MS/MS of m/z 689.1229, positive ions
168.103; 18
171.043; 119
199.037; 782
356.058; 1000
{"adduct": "[2M+Na]+", "formula": "C16H15NO5S", "fragments": "199.037 C10H8NaO3+", "rdbe": "10", "smiles": "COc1csc(C(=O)NC(C(=O)O)c2ccc3c(c2)CCO3)c1", "instrument": "Bruker timsTOF Pro 2", "collision_energy": "stepped 20/40/60 eV", "ccs": "259.9"}
